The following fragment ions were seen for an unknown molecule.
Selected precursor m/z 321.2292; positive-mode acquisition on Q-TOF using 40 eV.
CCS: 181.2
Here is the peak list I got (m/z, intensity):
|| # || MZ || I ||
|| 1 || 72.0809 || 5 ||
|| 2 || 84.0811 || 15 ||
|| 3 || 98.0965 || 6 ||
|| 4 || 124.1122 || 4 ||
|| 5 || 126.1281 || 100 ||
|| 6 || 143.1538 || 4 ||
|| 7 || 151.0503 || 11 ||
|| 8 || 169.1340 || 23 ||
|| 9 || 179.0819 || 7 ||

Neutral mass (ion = [M+H]+): 321.2292 - 1.0073 = 320.2219 Da.
Formula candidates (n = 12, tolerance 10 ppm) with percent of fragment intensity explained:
C14H29FN4O3 -1.4 ppm, 87%
C17H28N4O2 +2.2 ppm, 98%
C15H33N2O3P -3.0 ppm, 87%
C10H25FN10O +7.0 ppm, 87%
The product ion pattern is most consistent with C17H28N4O2 (mass error +2.2 ppm, RDBE 6).
Which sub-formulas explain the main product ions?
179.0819 C9H11N2O2+, loss of C8H18N2
169.1340 C9H17N2O+, loss of C8H12N2O
151.0503 C7H7N2O2+, loss of C10H22N2
143.1538 C8H19N2+, loss of C9H10N2O2
126.1281 C8H16N+, loss of C9H13N3O2
124.1122 C8H14N+, loss of C9H15N3O2
98.0965 C6H12N+, loss of C11H17N3O2
84.0811 C5H10N+, loss of C12H19N3O2; tetrahydropyridinium (piperidine type)
72.0809 C4H10N+, loss of C13H19N3O2
Fragment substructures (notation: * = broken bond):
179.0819 *C(=O)NCc1ccnc(OCC)c1
169.1340 *C(=O)NC1CCN(CCC)CC1
151.0503 *Oc1cc(CNC(*)=O)ccn1
143.1538 *NC1CCN(CCC)CC1
Our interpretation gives 1-[(2-ethoxypyridin-4-yl)methyl]-3-(1-propylpiperidin-4-yl)urea (C17H28N4O2): CCCN1CCC(NC(=O)NCc2ccnc(OCC)c2)CC1
